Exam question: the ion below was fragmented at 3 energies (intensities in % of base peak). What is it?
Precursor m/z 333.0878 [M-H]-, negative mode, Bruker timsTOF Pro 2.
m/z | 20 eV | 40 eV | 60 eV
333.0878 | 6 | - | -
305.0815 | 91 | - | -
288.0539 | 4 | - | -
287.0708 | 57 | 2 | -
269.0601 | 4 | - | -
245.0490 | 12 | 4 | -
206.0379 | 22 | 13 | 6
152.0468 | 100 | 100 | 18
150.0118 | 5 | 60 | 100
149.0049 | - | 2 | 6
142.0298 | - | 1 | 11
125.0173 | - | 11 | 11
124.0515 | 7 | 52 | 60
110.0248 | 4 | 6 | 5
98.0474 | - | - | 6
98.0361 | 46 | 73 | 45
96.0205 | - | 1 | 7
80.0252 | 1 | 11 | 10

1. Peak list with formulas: 245.0490 C13H10ClN2O-; 206.0379 C11H9ClNO-; 150.0118 C8H5ClN-; 142.0298 C9H4NO-; 125.0173 C7H6Cl-
2. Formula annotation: C14H15ClN6O2
3. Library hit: N-[(2S)-1-(5-chloro-2,3-dihydro-1H-isoindol-2-yl)-1-oxopropan-2-yl]-2-(1H-1,2,3,4-tetrazol-1-yl)acetamide
4. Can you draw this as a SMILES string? CC(NC(=O)Cn1cnnn1)C(=O)N1Cc2ccc(Cl)cc2C1
